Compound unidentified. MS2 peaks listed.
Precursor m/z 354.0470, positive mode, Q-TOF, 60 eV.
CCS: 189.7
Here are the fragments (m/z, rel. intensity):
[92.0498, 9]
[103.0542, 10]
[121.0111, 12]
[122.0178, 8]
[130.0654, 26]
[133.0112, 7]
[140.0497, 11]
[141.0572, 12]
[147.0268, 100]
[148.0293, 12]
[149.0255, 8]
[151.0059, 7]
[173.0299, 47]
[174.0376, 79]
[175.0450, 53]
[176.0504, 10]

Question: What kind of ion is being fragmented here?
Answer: [M+H]+
Question: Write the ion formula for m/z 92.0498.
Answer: C6H6N+
Question: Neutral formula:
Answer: C18H12ClN3OS
Question: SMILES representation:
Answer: Cc1nc(-c2cccs2)ccc1C(=O)Nc1ccc(Cl)c(C#N)c1
